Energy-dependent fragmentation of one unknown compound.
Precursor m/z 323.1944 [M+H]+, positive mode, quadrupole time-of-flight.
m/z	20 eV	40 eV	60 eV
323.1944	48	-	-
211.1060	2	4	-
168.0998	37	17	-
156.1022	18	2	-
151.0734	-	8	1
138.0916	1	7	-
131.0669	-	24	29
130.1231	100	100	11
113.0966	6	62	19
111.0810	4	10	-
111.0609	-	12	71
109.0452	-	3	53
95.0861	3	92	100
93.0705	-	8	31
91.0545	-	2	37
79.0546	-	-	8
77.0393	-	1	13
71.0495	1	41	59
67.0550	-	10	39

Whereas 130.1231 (C7H16NO+) is the most intense fragment under gentle conditions, 95.0861 (C7H11+) prevails under harsh ones.
FRAGMENTS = 168.0998 C7H13F3N+, 156.1022 C8H14NO2+, 131.0669 C7H9F2+, 130.1231 C7H16NO+, 113.0966 C7H13O+, 111.0810 C7H11O+, 111.0609 C7H8F+, 109.0452 C7H6F+
FORMULA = C15H25F3N2O2
SMILES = O=C(NCCC1CCCCO1)NC1CCC(C(F)(F)F)CC1
